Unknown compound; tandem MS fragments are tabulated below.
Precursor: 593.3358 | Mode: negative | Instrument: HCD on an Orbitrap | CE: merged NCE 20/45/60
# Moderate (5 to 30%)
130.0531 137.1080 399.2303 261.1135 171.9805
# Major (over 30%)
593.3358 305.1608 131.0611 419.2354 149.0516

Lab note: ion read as [M-H]-, so M = 593.3358 + 1.0073 = 594.3431 Da.
Taking C31H43FN8O3 from the 153 candidates at 5 ppm (-1.9 ppm error, RDBE 14).
Formulas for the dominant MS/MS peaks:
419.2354 C24H28FN6-, loss of C7H14N2O3
399.2303 C24H27N6-, loss of C7H15FN2O3
261.1135 C16H13N4-, loss of C15H29FN4O3
137.1080 C8H13N2-, loss of C23H29FN6O3
131.0611 C8H7N2-, loss of C23H35FN6O3
Structural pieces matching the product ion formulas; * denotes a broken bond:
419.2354 *Cc1ccc(Nc2nc(NCc3ccc(F)cc3)nc(NCC3CCCCC3)n2)cc1
399.2303 *Cc1ccc(Nc2nc(NCc3ccc(*)cc3)nc(NCC3CCCCC3)n2)cc1
We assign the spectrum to AP-III-a4, formula C31H43FN8O3, SMILES NCCOCCOCCNC(=O)Cc1ccc(Nc2nc(NCc3ccc(F)cc3)nc(NCC3CCCCC3)n2)cc1.
